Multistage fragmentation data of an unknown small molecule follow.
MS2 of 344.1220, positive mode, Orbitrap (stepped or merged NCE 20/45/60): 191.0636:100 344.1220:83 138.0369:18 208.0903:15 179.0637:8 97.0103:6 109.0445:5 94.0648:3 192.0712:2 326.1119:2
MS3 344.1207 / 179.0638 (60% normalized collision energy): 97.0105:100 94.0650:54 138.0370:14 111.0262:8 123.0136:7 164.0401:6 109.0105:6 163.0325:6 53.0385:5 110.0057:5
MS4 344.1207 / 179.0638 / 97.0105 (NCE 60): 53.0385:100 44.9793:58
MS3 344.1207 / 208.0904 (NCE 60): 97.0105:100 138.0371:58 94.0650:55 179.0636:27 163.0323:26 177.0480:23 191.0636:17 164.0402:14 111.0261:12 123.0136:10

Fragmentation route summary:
C18H19FN3OS+, minus C9H8FNO gives C9H11N2S+
C18H19FN3OS+, minus C8H5FO gives C10H14N3S+
ADDUCT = [M+H]+
FORMULA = C18H18FN3OS
SMILES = Cn1cc(-c2cccs2)nc1CCNC(=O)Cc1ccc(F)cc1
